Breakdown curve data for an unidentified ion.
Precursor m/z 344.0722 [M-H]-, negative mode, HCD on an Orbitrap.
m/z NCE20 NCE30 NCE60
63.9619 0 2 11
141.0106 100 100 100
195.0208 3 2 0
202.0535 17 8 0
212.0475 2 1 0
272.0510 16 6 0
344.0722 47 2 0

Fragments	272.0510 C12H15ClNO2S-; 202.0535 C8H12NO3S-; 141.0106 C7H6ClO-; 63.9619 O2S-
Formula	C15H20ClNO4S
Smiles	Cc1ccc(Cl)c(OC(C)C(=O)NC2CCS(=O)(=O)CC2)c1
